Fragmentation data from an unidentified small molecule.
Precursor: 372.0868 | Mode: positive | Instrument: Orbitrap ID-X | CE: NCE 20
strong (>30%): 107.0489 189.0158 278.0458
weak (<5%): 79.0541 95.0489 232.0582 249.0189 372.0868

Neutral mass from [M+H]+: 372.0868 - 1.0073 = 371.0795 Da.
Q: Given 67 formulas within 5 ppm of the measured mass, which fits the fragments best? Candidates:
C11H18FN3O8S -0.9 ppm, 100%
C15H13N7O3S -1.4 ppm, 100%
C12H11F2N7O5 +1.5 ppm, 100%
C17H16F3NO3S -2.1 ppm, 100%
The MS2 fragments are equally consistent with C17H16F3NO3S and with C15H13N7O3S; C17H16F3NO3S is the formula (-2.1 ppm, RDBE 9).
Assign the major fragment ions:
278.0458 C11H11F3NO2S+, loss of C6H6O
189.0158 C8H4F3O2+, loss of C9H13NOS
107.0489 C7H7O+, loss of C10H10F3NO2S
79.0541 C6H7+, loss of C11H10F3NO3S
Substructure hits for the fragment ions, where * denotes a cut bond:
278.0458 *CN(CCS*)C(=O)c1cccc(OC(F)(F)F)c1
189.0158 *C(=O)c1cccc(OC(F)(F)F)c1
107.0489 *CCC(*)c1ccco1
79.0541 *c1cccc(*)c1
We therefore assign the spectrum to O=C(c1cccc(OC(F)(F)F)c1)N1CCSC(c2ccco2)CC1, a compound of formula C17H16F3NO3S.
Remember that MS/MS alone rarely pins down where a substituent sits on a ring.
